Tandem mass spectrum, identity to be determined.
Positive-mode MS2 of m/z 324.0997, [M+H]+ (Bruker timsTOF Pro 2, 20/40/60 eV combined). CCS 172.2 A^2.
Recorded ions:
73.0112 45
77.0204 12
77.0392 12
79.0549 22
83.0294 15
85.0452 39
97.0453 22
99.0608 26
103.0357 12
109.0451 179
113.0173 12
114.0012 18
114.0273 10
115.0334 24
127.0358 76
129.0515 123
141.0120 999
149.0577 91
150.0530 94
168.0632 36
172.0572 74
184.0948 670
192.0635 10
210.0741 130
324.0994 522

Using [M+H]+, the arithmetic 324.0997 - 1.0073 gives 323.0924 Da for M.
10 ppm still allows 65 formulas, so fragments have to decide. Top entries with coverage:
C14H14FN3O5 +2.1 ppm, 97%
C12H16F3N3O2S +2.8 ppm, 100%
C12H19F2N3OS2 -4.1 ppm, 100%
C12H11F2N7O2 -5.6 ppm, 98%
Both C12H16F3N3O2S and C12H19F2N3OS2 annotate the same product ions, yet the formula is C12H16F3N3O2S (+2.8 ppm, RDBE 5).
Fragment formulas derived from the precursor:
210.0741 C8H11F3NO2+, loss of C4H6N2S
184.0948 C7H13F3NO+, loss of C5H4N2OS
172.0572 C8H8F2NO+, loss of C4H9FN2OS
168.0632 C6H9F3NO+, loss of C6H8N2OS
150.0530 C6H7F3N+, loss of C6H10N2O2S
149.0577 C7H8F3+, loss of C5H9N3O2S
141.0120 C5H5N2OS+, loss of C7H12F3NO
129.0515 C7H7F2+, loss of C5H10FN3O2S
Suggested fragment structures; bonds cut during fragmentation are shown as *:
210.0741 *C(=O)N1CCC(C(O)C(F)(F)F)CC1
184.0948 *N1CCC(C(O)C(F)(F)F)CC1
141.0120 *C(=O)Nc1ncc(C)s1
Correct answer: c1(C)cnc(NC(=O)N2CCC(C(O)C(F)(F)F)CC2)s1 with formula C12H16F3N3O2S
